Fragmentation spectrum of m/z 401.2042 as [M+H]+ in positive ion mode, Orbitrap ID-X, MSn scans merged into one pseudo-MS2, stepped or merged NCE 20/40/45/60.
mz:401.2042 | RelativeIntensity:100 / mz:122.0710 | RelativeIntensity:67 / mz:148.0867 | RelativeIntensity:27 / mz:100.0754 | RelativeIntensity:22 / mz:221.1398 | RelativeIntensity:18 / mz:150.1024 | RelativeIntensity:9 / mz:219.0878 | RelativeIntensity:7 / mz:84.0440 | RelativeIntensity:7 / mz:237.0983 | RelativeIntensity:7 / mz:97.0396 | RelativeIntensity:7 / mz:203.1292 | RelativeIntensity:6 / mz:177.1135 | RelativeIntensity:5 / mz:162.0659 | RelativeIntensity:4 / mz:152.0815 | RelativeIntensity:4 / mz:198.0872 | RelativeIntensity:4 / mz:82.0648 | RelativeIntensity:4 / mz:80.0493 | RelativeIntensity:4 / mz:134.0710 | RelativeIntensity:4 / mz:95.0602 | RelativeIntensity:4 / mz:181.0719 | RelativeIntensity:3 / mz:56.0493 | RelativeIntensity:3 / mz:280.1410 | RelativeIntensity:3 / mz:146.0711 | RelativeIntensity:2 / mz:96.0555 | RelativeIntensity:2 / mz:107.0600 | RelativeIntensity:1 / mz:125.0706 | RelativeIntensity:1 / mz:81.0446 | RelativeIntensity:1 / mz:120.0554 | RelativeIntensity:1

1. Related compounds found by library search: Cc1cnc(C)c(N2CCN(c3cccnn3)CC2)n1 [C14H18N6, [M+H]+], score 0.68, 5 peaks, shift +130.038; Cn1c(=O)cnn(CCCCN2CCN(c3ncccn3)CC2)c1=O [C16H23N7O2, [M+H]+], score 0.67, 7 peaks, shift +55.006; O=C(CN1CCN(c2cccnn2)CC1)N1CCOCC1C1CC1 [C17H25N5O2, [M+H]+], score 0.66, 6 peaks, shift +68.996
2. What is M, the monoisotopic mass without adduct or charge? 400.1971
3. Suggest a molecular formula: C18H24N8O3
4. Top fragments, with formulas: 221.1398 C11H17N4O+; 150.1024 C8H12N3+; 148.0867 C8H10N3+; 122.0710 C6H8N3+; 100.0754 C5H10NO+
5. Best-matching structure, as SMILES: Cn1c(=O)c2c(ncn2CC(O)CN2CCN(c3ncccn3)CC2)n(C)c1=O
6. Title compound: 7-{2-hydroxy-3-[4-(2-pyrimidinyl)-1-piperazinyl]propyl}-1,3-dimethyl-3,7-dihydro-1H-purine-2,6-dione
